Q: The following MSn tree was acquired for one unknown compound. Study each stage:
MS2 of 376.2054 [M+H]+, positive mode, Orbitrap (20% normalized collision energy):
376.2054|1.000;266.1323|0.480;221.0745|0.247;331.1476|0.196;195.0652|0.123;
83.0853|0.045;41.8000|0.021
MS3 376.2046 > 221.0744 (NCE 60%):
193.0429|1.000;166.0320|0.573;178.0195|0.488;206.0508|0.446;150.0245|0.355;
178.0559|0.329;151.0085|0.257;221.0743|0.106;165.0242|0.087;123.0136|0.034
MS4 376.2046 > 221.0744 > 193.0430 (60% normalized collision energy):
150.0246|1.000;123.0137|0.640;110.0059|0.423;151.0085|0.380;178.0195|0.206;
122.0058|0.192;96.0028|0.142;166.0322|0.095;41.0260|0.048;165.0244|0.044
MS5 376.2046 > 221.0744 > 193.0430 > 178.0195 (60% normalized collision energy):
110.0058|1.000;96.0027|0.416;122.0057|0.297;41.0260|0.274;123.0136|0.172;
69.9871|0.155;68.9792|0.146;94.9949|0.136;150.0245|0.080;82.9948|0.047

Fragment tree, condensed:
C20H30N3O2S+ -(C9H17NO)-> C11H13N2OS+ -(C2H4)-> C9H9N2OS+ -(CH3)-> C8H6N2OS+
Q: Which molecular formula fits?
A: C20H29N3O2S
Q: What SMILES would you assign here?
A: COc1ccc2sc(N(CCCN(C)C)C(=O)C3CCCCC3)nc2c1
